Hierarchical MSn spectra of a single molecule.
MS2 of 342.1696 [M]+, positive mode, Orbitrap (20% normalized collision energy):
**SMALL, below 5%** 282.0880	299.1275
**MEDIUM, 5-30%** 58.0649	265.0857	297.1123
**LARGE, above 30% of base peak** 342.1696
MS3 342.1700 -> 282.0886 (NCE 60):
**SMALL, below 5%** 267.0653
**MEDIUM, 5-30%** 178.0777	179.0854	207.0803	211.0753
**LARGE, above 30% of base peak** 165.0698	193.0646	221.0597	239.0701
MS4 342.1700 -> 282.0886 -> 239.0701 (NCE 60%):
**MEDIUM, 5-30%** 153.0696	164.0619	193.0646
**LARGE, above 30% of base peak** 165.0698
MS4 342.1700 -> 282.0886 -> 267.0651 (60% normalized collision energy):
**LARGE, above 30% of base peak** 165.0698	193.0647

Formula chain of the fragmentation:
C20H24NO4+ -(C3H10N)-> C17H14O4+ -(C2H3O)-> C15H11O3+
C20H24NO4+ -(C3H10N)-> C17H14O4+ -(CH3)-> C16H11O4+
Suggest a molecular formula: C20H24NO4+
Chemotaxonomic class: Aporphines
Structure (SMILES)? C1c2ccc(OC)c(O)c2-c2c(O)c(OC)cc3c2C1[N+](C)(C)CC3
Substance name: Magnoflorine
It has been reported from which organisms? Thalictrum minus, Phellodendron amurense and 131 more
